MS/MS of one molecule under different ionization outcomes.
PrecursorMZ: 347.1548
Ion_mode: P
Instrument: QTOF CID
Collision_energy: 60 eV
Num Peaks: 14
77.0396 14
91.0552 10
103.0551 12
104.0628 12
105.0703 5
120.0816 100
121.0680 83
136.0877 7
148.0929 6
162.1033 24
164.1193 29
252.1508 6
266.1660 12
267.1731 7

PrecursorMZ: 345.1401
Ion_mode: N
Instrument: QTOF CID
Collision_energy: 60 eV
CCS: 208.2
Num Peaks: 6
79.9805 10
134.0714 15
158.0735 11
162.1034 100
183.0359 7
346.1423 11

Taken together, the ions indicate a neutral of 346.1475 from 347.1548 as [M+H]+, 346.1474 from 345.1401 as [M-H]-.
Question: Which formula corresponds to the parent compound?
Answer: C17H22N4O2S
Question: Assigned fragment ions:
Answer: from the [M+H]+ precursor, 164.1193 C9H14N3+, 162.1033 C9H12N3+, 120.0816 C8H10N+, 104.0628 C8H8+, 77.0396 C6H5+
Question: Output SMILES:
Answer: Cc1nc2c(c(NCc3ccc(S(N)(=O)=O)c(C)c3)n1)CCCC2
Question: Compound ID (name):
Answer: 2-methyl-4-{[(2-methyl-5,6,7,8-tetrahydroquinazolin-4-yl)amino]methyl}benzene-1-sulfonamide
